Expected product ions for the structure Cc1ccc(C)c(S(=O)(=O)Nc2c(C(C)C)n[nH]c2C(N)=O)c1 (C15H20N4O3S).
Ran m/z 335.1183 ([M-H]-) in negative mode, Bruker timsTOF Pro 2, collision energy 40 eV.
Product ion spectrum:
ions = [(63.9634, 12), (105.0716, 48), (121.0667, 4), (169.0329, 100)]
